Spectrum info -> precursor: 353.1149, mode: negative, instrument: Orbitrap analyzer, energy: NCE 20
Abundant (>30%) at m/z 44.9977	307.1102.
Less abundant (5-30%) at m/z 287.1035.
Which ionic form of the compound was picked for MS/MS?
[M+HCOO]-
Predicted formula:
C15H17FN2O4
Predicted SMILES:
C1CC(=O)N(CC(=O)NCC(OC)c2cccc(F)c2)C1=O
